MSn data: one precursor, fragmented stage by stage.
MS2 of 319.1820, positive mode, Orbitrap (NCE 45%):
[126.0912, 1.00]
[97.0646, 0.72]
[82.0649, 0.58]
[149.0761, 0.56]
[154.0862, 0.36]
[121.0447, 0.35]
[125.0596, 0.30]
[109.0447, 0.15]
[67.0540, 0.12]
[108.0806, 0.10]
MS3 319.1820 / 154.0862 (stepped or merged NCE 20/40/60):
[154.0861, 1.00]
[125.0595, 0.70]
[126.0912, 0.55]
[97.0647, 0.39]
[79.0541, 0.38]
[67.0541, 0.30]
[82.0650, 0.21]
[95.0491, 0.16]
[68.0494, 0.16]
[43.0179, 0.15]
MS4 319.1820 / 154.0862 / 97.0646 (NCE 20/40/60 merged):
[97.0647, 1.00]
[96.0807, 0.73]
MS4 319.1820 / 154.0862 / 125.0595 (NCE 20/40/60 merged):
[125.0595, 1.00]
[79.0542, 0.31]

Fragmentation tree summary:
C18H24FN2O2+, minus C10H12FN gives C8H12NO2+, minus C2H3NO gives C6H9O+
C18H24FN2O2+, minus C10H12FN gives C8H12NO2+, minus CH3N gives C7H9O2+
Fragmented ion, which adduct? [M+H]+. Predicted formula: C18H23FN2O2. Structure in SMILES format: O=C(NCC1(c2ccc(F)cc2)CC1)C12CNCC1CCOC2.
